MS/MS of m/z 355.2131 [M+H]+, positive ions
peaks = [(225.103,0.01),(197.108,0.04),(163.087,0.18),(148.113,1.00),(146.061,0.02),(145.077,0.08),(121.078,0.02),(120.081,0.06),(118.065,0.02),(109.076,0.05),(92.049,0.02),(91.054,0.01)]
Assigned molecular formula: C20H26N4O2
What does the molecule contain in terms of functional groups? amide, tertiary amine, benzene ring, pyridine
Connectivity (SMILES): c1(NC(=O)CCNC(=O)C(c2ccccc2)N(C)CC)cccc(C)n1
Instrument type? Bruker timsTOF Pro 2
Collision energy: 40 eV
CCS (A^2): 183.7
